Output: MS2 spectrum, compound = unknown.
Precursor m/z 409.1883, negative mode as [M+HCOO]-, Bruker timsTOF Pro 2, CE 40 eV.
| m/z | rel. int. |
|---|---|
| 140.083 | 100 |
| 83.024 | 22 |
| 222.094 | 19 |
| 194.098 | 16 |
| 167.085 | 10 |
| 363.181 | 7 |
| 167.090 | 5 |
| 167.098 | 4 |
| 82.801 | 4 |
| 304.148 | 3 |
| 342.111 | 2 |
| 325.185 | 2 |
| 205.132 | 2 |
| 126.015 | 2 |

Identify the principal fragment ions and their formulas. 363.181 C21H23N4O2-, 194.098 C14H12N-, 167.085 C13H11-, 140.083 C6H10N3O-, 83.024 C3H3N2O-. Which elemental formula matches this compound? C21H24N4O2. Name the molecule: N-({3'-methyl-[1,1'-biphenyl]-4-yl}methyl)-3-oxo-octahydroimidazo[1,5-a]pyrazine-7-carboxamide. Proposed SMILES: Cc1cccc(-c2ccc(CNC(=O)N3CCN4C(=O)NCC4C3)cc2)c1.
